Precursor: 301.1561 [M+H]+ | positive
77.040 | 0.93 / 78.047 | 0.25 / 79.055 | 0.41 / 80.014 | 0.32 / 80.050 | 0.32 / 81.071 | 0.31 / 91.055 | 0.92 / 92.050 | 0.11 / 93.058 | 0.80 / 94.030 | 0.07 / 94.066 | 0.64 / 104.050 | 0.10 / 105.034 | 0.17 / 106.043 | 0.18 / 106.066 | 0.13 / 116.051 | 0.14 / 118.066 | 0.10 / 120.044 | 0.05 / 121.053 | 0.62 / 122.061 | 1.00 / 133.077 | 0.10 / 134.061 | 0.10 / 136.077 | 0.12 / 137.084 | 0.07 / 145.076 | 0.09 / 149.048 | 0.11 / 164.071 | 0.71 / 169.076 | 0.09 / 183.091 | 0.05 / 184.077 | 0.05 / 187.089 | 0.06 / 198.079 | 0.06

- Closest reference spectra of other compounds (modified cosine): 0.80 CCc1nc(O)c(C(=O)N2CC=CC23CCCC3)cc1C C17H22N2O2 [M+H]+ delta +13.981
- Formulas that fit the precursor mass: C17H20F4 (-4.3 ppm), C17H20N2O3 (+4.8 ppm), C12H18F2N6O (-7.3 ppm); 32 CHNOPSFCl formulas within 10 ppm
- Which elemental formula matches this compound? C17H20N2O3
- Assigned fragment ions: 164.071 C9H10NO2+; 122.061 C7H8NO+; 93.058 C6H7N+; 91.055 C7H7+; 77.040 C6H5+
- Predicted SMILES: COc1ccc(C)cc1NC(=O)c1noc2c1CCCCC2
- Instrument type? Bruker timsTOF Pro 2
- CE: 60 eV
